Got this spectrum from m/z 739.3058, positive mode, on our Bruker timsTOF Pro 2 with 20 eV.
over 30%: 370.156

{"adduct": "[2M+H]+", "formula": "C20H20FN3O3"}
